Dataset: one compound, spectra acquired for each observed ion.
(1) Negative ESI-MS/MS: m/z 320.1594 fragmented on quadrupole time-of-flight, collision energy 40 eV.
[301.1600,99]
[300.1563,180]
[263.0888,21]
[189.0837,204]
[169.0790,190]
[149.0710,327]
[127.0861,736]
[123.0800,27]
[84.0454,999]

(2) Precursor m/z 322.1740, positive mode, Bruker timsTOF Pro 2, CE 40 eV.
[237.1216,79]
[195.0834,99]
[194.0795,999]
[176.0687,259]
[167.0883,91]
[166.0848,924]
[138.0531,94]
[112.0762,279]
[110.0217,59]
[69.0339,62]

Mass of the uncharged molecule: 321.1667 from 320.1594 as [M-H]-, 321.1667 from 322.1740 as [M+H]+.
Formula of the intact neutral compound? C14H22F3N3O2
Fragment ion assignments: from the [M-H]- precursor, 301.1600 C14H21F2N3O2-, 149.0710 C8H9N2O-, 127.0861 C6H11N2O-, 84.0454 C4H6NO-
SMILES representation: O=C(NCCNC(=O)C1CCN(CC(F)(F)F)CC1)C1CC1
Can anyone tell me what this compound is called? N-[2-(cyclopropylformamido)ethyl]-1-(2,2,2-trifluoroethyl)piperidine-4-carboxamide
